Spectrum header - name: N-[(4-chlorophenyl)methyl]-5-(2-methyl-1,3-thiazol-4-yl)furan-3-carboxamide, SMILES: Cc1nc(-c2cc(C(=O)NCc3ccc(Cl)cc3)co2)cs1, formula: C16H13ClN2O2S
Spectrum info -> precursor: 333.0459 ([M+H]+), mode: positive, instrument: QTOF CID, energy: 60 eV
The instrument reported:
# m/z (Th)	abundance
89.0386	0.29
90.0460	0.10
94.9952	0.15
98.9999	0.12
125.0158	1.00
126.0013	0.05
136.0220	0.10
Collision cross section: 189.4
